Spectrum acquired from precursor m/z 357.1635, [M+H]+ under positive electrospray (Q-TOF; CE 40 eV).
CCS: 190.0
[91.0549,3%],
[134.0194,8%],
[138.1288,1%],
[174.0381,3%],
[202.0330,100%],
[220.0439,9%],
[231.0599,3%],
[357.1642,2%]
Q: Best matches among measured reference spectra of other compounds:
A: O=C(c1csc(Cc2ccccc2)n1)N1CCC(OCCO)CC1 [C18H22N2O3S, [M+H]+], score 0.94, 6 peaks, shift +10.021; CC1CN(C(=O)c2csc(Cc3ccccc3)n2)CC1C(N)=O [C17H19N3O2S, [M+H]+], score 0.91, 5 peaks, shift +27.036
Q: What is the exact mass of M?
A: 356.1558
Q: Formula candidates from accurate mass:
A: C20H24N2O2S (+1.1 ppm), C18H26FO4P (+2.7 ppm), C16H30ClFO3S (-7.3 ppm); 71 CHNOPSFCl formulas within 10 ppm
Q: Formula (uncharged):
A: C20H24N2O2S
Q: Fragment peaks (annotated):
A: 220.0439 C11H10NO2S+; 202.0330 C11H8NOS+
Q: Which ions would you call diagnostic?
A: 91.0549 = benzyl/tropylium
Q: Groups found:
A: amide; benzene ring; piperidine; thiazole
Q: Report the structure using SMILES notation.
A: O=C(c1csc(Cc2ccccc2)n1)N1CCC(C2CCCO2)CC1
